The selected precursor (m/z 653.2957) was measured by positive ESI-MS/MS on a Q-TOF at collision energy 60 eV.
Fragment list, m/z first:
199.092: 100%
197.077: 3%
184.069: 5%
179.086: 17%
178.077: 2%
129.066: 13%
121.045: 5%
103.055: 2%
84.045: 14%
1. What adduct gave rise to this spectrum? [2M+H]+
2. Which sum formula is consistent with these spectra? C19H19FN2O2
3. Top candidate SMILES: O=C1CCC(C(=O)NC(Cc2ccccc2)c2ccccc2F)N1
